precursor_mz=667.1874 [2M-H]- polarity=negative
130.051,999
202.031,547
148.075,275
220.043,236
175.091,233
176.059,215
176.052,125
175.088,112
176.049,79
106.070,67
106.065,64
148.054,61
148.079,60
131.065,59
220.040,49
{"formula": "C16H15FN2O5", "fragments": "202.031 C11H5FNO2-, 130.051 C5H8NO3-", "smiles": "O=C(O)C1COCCN1C(=O)Cc1coc(-c2ccc(F)cc2)n1", "instrument": "Bruker timsTOF Pro 2", "collision_energy": "60 eV", "ccs": "243.5"}
